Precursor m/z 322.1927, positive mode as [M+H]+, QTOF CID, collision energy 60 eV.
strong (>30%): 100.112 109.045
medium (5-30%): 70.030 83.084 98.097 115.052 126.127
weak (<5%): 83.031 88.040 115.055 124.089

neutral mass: 321.1853
precursor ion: C17H25FN3O2+
fragments: 109.045 C7H6F+, 100.112 C6H14N+, 98.097 C6H12N+
diagnostic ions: 109.045 = fluorobenzyl
formula: C17H24FN3O2
rdbe: 7
groups: amide, urea, benzene ring, piperidine, aryl fluoride
smiles: CC(NC(=O)NCc1cccc(F)c1)C(=O)N1CCCCC1C
